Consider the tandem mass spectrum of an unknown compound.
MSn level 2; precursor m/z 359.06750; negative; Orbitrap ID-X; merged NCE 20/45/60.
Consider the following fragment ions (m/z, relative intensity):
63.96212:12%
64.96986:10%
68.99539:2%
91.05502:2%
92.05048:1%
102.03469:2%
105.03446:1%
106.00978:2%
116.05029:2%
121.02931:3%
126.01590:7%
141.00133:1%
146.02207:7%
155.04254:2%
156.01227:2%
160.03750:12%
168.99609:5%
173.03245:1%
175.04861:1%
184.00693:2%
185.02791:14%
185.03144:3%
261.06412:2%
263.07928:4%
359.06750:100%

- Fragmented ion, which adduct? [M-H]-
- formula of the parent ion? C15H14F3N2O3S-
- Which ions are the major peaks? 185.02791 C8H9O3S-; 168.99609 C7H5O3S-; 160.03750 C7H5F3N-; 146.02207 C6H3F3N-; 126.01590 C6H2F2N-; 64.96986 HO2S-; 63.96212 O2S-
- Label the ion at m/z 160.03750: C7H5F3N-
- Which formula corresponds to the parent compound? C15H15F3N2O3S
- Compute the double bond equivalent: 8
- What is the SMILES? COCc1ccccc1S(=O)(=O)NCc1cccc(C(F)(F)F)n1
